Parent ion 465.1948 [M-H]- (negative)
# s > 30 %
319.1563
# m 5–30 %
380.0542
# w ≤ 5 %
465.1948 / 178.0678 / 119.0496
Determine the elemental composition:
C28H26N4O3
Tentative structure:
O=C(Nc1cccc(C(=O)N2CCC(c3c[nH]c4ncccc34)CC2)c1)C1Cc2ccccc2O1
Which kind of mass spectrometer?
Orbitrap ID-X
Energy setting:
30% (normalized)
